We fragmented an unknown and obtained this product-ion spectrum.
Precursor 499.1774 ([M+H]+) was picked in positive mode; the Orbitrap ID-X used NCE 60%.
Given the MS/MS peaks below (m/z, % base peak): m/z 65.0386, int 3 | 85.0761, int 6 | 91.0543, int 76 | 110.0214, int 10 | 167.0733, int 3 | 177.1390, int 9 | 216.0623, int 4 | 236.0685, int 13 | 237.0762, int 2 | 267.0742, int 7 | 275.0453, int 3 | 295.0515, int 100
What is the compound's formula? C26H25F3N4OS
Enter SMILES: O=C(CSc1nc2c(c(C(F)(F)F)n1)CCc1ccccc1-2)N1CCN(Cc2ccccc2)CC1
Name: 1-(4-benzylpiperazin-1-yl)-2-[[4-(trifluoromethyl)-5,6-dihydrobenzo[h]quinazolin-2-yl]sulfanyl]ethanone
